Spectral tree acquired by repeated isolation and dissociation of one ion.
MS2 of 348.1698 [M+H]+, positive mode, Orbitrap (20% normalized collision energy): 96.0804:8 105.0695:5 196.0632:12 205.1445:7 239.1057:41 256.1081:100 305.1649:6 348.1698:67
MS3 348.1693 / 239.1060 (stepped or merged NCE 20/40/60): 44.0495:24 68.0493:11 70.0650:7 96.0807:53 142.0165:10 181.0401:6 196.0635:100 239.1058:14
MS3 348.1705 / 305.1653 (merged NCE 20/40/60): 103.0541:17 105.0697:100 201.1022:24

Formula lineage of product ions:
C21H22N3O2+, minus CHNO gives C20H21N2O+
Question: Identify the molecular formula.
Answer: C21H21N3O2
Question: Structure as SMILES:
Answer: Cc1ccccc1C1NC(=O)NC2=C1C(=O)N(CCc1ccccc1)C2
